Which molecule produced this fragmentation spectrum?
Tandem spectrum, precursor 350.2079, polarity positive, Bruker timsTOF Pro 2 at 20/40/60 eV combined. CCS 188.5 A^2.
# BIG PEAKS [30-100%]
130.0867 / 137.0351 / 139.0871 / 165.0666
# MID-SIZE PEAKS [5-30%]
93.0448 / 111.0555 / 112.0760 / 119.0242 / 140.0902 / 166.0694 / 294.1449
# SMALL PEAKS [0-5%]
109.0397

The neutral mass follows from [M+H]+ as 350.2079 - 1.0073 = 349.2006 Da.
formula_candidates=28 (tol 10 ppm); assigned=C18H27N3O4; error=+1.3 ppm; rdbe=7
Explaining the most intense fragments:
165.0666 C8H9N2O2+, loss of C10H19NO2
139.0871 C7H11N2O+, loss of C11H17NO3
137.0351 C6H5N2O2+, loss of C12H23NO2
130.0867 C6H12NO2+, loss of C12H16N2O2
112.0760 C6H10NO+, loss of C12H18N2O3
111.0555 C5H7N2O+, loss of C13H21NO3
93.0448 C5H5N2+, loss of C13H23NO4
Cleaved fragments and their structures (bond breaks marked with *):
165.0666 *C(=O)Nc1cccn(CC)c1=O
139.0871 *Nc1cccn(CC)c1=O
137.0351 *C(=O)Nc1cccn(*)c1=O
130.0867 *NC1CCCC1C(=O)O*
Identification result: rac-tert-butyl (1R,2S)-2-{[(1-ethyl-2-oxo-1,2-dihydropyridin-3-yl)carbamoyl]amino}cyclopentane-1-carboxylate (C18H27N3O4) with SMILES CCn1cccc(NC(=O)NC2CCCC2C(=O)OC(C)(C)C)c1=O.
